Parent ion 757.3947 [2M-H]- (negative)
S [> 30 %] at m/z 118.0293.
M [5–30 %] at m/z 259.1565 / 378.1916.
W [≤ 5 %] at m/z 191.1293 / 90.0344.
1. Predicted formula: C21H25N5O2
2. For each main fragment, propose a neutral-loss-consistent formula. 378.1916 C21H24N5O2-, 259.1565 C14H19N4O-, 118.0293 C7H4NO-
3. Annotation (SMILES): O=C(N1CCCC(c2n[nH]c(C3CC3)n2)C1)C(C)(C)Oc1ccc(C#N)cc1
4. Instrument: Bruker timsTOF Pro 2
5. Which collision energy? 60 eV
6. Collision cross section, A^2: 277.8
